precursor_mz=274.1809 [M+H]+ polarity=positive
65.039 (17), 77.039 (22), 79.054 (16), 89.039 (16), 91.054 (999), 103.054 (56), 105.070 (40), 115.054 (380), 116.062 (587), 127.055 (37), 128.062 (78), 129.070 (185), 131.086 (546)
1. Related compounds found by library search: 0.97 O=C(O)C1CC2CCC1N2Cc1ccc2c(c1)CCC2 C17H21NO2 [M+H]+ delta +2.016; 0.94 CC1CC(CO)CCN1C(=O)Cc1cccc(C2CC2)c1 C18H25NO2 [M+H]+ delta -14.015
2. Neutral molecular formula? C17H23NO2
3. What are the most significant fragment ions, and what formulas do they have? 131.086 C10H11+, 116.062 C9H8+, 91.054 C7H7+
4. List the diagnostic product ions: 91.054 = benzyl/tropylium; 77.039 = phenyl
5. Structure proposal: CC1(C(=O)O)CCN(Cc2ccc3c(c2)CCC3)CC1
6. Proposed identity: 1-[(2,3-dihydro-1H-inden-5-yl)methyl]-4-methylpiperidine-4-carboxylic acid
7. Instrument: Bruker timsTOF Pro 2
8. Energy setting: 60 eV
9. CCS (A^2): 170.4
